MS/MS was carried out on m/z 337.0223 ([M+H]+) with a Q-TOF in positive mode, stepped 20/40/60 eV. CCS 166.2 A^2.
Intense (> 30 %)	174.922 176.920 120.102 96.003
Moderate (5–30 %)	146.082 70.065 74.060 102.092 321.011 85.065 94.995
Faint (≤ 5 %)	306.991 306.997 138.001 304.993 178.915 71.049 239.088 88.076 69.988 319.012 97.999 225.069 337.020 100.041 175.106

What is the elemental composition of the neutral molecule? C11H17BrN2O3S. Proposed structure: COCCC(CO)NC(=O)NCc1ccc(Br)s1.
